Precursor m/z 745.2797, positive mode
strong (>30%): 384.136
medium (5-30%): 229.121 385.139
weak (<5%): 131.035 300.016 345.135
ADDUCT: [2M+Na]+
NEUTRAL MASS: 361.1460
FORMULA: C18H23N3O3S
PRECURSOR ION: C36H46N6NaO6S2+
INSTRUMENT: Bruker timsTOF Pro 2
COLLISION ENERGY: 60 eV
CCS: 257.4
